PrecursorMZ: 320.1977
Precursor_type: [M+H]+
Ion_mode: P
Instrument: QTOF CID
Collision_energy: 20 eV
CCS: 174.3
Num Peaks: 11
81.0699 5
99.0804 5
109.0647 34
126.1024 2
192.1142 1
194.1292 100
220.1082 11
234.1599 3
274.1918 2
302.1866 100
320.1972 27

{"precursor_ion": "C17H26N3O3+", "formula": "C17H25N3O3", "rdbe": "7", "groups": "amide; alcohol; piperidine", "smiles": "O=C(N1CCCC(c2noc(C3CC3)n2)C1)C1(O)CCCCC1"}
